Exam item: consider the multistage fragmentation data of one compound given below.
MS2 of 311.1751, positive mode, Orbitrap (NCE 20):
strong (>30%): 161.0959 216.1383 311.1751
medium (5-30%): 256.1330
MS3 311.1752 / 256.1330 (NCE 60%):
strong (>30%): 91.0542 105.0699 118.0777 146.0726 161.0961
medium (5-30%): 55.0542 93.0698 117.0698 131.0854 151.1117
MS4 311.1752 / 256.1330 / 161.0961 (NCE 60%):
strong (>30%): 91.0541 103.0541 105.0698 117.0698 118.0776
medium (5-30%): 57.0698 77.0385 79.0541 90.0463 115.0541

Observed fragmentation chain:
C19H23N2O2+, minus C3H5N gives C16H18NO2+, minus C5H5NO gives C11H13O+
Which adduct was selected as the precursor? [M+H]+. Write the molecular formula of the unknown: C19H22N2O2. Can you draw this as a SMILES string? CC(C)(C)c1ccc(C(=O)N2CC(Oc3ccncc3)C2)cc1.
